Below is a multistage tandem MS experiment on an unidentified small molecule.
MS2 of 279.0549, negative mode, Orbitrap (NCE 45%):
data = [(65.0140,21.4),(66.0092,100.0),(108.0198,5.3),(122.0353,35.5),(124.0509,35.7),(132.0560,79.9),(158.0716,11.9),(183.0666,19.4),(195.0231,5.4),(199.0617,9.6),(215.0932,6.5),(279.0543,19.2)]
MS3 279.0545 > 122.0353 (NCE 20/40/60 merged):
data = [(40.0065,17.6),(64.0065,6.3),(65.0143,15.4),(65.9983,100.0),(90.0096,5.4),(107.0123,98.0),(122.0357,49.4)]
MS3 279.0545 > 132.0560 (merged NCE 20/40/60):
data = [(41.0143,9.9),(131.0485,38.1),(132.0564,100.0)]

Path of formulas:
C11H11N4O3S- -(C6H7NO2S)-> C5H4N3O-
Fragmented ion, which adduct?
[M-H]-
What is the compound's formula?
C11H12N4O3S
What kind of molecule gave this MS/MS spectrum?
Benzenesulfonamides
Name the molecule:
sulfamonomethoxine
Molecular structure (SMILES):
COc1cc(NS(=O)(=O)c2ccc(N)cc2)ncn1
